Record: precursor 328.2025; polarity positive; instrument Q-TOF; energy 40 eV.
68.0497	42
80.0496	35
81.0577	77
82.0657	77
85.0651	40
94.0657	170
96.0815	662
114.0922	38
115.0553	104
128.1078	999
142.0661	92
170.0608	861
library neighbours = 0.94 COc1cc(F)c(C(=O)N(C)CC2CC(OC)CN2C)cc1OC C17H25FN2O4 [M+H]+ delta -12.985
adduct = [M+H]+
formula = C19H25N3O2
smiles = COC1CC(CN(C)C(=O)c2ccc(C3(C#N)CC3)cc2)N(C)C1
